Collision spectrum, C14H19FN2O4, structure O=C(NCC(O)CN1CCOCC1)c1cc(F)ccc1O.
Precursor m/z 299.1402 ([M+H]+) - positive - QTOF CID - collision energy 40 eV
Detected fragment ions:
139.020 <100> (C7H4FO2+); 126.092 <28> (C7H12NO+); 144.103 <16> (C7H14NO2+); 212.073 <14> (C10H11FNO3+); 100.077 <10> (C5H10NO+); 111.025 <4> (C6H4FO+); 98.098 <4> (C6H12N+); 161.129 <4> (C7H17N2O2+); 114.092 <2> (C6H12NO+); 83.030 <2> (C5H4F+)
